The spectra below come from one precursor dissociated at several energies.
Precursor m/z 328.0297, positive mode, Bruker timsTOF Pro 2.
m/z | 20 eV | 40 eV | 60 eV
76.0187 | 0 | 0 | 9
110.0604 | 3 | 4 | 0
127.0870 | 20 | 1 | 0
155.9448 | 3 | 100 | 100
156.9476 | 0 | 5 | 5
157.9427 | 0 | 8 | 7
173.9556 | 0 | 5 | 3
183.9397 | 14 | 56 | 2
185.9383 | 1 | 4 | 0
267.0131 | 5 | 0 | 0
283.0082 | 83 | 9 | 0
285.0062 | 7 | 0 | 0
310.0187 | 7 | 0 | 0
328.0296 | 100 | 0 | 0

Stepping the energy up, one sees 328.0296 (C12H15BrN3O3+) lose its lead to 155.9448 (C5H3BrN+).
1. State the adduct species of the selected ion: [M+H]+
2. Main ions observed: 283.0082 C11H12BrN2O2+; 183.9397 C6H3BrNO+; 155.9448 C5H3BrN+; 127.0870 C6H11N2O+
3. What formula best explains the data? C12H14BrN3O3
4. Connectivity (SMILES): NC(=O)C1(O)CCCN(C(=O)c2ncccc2Br)C1
